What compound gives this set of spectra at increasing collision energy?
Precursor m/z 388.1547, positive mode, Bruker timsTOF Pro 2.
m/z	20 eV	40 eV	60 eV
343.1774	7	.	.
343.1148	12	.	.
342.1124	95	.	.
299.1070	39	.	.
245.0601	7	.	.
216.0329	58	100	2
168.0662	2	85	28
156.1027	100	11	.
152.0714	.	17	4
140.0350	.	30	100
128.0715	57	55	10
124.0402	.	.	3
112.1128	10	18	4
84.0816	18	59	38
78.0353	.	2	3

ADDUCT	[M+H]+
FRAGMENTS	342.1124 C14H20N3O5S+; 299.1070 C13H19N2O4S+; 216.0329 C8H10NO4S+; 156.1027 C8H14NO2+; 152.0714 C8H10NO2+; 128.0715 C6H10NO2+; 112.1128 C7H14N+; 84.0816 C5H10N+
FORMULA	C16H25N3O6S
SMILES	n1(C)cc(S(=O)(=O)NC2CCN(C(=O)OCC)CC2)cc1C(=O)OCC
